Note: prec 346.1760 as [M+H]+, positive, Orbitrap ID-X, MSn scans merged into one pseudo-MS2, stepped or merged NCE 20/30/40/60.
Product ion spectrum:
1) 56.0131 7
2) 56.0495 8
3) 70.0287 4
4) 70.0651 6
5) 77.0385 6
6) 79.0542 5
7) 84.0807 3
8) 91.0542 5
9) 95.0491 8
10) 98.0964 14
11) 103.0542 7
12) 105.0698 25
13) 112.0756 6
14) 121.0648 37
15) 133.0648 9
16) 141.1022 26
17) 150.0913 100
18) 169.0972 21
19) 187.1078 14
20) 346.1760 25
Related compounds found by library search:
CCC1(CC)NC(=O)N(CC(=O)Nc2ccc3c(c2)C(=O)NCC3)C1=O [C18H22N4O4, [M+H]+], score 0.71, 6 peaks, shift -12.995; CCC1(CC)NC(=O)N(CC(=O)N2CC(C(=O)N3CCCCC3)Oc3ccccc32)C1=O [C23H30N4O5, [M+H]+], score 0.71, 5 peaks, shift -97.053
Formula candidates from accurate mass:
C18H23N3O4 (-0.4 ppm), C15H27ClF3NO2 (+1.4 ppm), C15H24FN3O5 (-3.7 ppm); 24 CHNOPSFCl formulas within 5 ppm
Elemental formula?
C18H23N3O4
Which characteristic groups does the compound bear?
amide, imide, phenol, urea, benzene ring
What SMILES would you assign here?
CCC1(CC)NC(=O)N(CC(=O)N2CCc3ccc(O)cc3C2)C1=O
